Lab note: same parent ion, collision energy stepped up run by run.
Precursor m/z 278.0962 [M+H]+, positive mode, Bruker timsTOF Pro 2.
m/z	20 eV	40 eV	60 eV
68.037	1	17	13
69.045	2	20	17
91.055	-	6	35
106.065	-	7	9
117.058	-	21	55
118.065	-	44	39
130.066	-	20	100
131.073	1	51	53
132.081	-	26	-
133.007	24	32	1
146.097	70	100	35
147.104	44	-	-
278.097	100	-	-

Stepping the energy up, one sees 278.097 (C13H16N3O2S+) lose its lead to 130.066 (C9H8N+).
fragments: 147.104 C10H13N+, 146.097 C10H12N+, 133.007 C3H5N2O2S+, 132.081 C9H10N+, 131.073 C9H9N+, 130.066 C9H8N+, 118.065 C8H8N+, 117.058 C8H7N+
formula: C13H15N3O2S
smiles: CC1Cc2ccccc2N(S(=O)(=O)c2cn[nH]c2)C1
